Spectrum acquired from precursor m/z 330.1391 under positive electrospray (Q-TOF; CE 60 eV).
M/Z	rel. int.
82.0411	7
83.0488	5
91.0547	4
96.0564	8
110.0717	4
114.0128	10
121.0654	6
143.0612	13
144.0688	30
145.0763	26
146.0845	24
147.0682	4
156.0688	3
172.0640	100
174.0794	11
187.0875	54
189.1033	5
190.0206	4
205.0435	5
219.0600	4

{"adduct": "[M+H]+", "formula": "C16H19N5OS", "rdbe": "10", "groups": "methoxy, thioether, benzene ring, imidazole", "smiles": "CCn1ncnc1CSc1nccn1-c1ccc(OC)cc1C"}
